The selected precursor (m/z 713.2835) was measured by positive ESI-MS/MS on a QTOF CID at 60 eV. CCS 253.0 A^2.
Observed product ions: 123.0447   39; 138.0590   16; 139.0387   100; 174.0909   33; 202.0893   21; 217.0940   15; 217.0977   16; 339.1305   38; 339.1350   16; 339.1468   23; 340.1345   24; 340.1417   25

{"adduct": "[2M+H]+", "formula": "C19H20N2O5", "smiles": "c1(CNC(=O)Cc2ccc(N3CCCC3=O)cc2)cc(C(=O)O)c(C)o1"}
